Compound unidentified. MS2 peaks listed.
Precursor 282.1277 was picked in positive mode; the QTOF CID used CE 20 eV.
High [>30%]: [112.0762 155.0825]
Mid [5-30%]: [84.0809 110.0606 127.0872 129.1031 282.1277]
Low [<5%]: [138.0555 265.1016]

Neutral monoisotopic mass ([M+H]+): 282.1277 - 1.0073 = 281.1204 Da
The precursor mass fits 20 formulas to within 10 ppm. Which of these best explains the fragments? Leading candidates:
C10H20FN3O3S -1.8 ppm, 98%
C13H19N3O2S +2.2 ppm, 100%
C8H14F3N7O -2.7 ppm, 63%
C10H17F2N3O4 +6.1 ppm, 98%
C9H19N3O7 -6.7 ppm, 61%
Best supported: C13H19N3O2S, mass error +2.2 ppm, RDBE 6.
Main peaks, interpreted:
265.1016 C13H17N2O2S+, loss of ammonia (H3N)
155.0825 C7H11N2O2+, loss of C6H9NS
129.1031 C6H13N2O+, loss of C7H7NOS
127.0872 C6H11N2O+, loss of C7H9NOS
112.0762 C6H10NO+, loss of C7H10N2OS
110.0606 C6H8NO+, loss of C7H12N2OS
84.0809 C5H10N+, loss of C8H10N2O2S; tetrahydropyridinium (piperidine type)
The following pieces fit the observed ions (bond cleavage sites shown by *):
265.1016 *C(=O)C1CCN(C(=O)NCCc2ccsc2)CC1
155.0825 *C(=O)N1CCC(C(N)=O)CC1
129.1031 *N1CCC(C(N)=O)CC1
127.0872 *N1CCC(C(N)=O)CC1
Candidate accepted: NC(=O)C1CCN(C(=O)NCCc2ccsc2)CC1, C13H19N3O2S.
